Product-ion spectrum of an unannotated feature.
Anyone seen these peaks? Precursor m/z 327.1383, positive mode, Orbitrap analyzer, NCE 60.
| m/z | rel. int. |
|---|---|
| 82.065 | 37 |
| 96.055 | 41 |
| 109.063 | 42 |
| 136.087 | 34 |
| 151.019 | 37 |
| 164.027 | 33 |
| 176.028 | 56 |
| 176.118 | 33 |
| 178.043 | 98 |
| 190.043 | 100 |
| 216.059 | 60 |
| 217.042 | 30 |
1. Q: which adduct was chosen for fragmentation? [M+H]+
2. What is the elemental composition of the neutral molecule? C16H18N6S
3. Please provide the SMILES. c1nc(N2CCC(c3nncn3C3CC3)CC2)c2ccsc2n1
